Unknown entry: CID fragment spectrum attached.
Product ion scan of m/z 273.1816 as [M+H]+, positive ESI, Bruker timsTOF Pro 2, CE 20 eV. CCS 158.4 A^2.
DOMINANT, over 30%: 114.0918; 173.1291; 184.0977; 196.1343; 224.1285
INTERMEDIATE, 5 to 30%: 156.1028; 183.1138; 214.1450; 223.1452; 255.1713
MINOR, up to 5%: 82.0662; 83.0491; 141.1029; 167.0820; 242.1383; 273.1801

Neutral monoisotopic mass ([M+H]+): 273.1816 - 1.0073 = 272.1743 Da
7 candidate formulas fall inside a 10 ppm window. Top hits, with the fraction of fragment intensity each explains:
C13H24N2O4 +2.6 ppm, 81%
C11H21FN6O -6.5 ppm, 31%
C14H25FN2S +7.6 ppm, 1%
Note: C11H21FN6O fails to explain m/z 196.1343, but C13H24N2O4 accounts for it as C11H18NO2+.
Top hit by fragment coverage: C13H24N2O4 [+2.6 ppm, RDBE 3]
Annotated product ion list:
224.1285 C12H18NO3+, loss of CH7NO
196.1343 C11H18NO2+, loss of C2H7NO2
184.0977 C9H14NO3+, loss of C4H11NO
173.1291 C8H17N2O2+, loss of C5H8O2
114.0918 C6H12NO+, loss of C7H13NO3
For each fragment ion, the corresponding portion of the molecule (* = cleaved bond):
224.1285 *C(=O)C1(COC)CCCN1C(=O)CC(*)(C)C
196.1343 *C(C)(C)CC(=O)N1CCCC1(*)COC
184.0977 *CC(=O)N1CCCC1(COC)C(*)=O
173.1291 *N1CCCC1(COC)C(=O)NC
So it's CNC(=O)C1(COC)CCCN1C(=O)CC(C)(C)O, which fits C13H24N2O4.
